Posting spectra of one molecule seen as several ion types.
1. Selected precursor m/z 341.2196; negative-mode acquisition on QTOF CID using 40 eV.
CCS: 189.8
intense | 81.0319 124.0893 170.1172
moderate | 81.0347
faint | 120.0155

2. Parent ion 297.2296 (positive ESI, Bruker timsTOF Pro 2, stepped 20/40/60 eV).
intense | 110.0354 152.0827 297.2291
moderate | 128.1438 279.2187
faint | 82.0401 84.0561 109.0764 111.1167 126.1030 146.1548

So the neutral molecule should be 296.2214 from 341.2196 as [M+HCOO]-, 296.2223 from 297.2296 as [M+H]+.
Which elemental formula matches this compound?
C15H28N4O2
Product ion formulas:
from the [M+HCOO]- precursor, 170.1172 C9H16NO2-, 124.0893 C6H10N3-, 81.0347 C5H5O-
Give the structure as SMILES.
CCCn1cc(NC(=O)NCC(C)(O)CCC(C)C)cn1
